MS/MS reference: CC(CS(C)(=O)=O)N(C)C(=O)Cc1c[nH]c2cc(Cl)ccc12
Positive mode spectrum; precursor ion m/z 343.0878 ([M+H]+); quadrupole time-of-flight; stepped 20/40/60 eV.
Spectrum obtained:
pic 95.016 / 6 = C2H7O2S+
pic 101.039 / 4 = C8H5+
pic 128.050 / 15 = C9H6N+
pic 152.075 / 94 = C5H14NO2S+
pic 164.027 / 100 = C9H7ClN+
pic 343.088 / 8 = C15H20ClN2O3S+
CCS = 177.4
